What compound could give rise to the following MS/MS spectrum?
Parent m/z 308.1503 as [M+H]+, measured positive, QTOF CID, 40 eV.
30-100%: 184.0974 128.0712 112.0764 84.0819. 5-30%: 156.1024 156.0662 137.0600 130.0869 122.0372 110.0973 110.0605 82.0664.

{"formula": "C16H21NO5", "smiles": "COc1ccccc1OCCC(=O)N1CCC(C)(C(=O)O)C1"}
